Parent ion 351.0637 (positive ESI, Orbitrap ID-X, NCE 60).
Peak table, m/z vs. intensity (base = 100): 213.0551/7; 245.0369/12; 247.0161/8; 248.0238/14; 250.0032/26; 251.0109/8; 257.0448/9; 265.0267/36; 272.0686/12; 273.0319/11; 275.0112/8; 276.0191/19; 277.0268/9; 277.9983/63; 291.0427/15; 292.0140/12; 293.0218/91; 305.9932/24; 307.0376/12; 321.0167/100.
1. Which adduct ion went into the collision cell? [M+H]+
2. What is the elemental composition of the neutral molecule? C17H15ClO6
3. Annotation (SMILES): Clc1c(OC)cc(OC)c2c1OC1(C2=O)C(C)=CC(=O)C=C1OC
4. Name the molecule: Dehydrogriseofulvin
5. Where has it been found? Penicillium concentricum
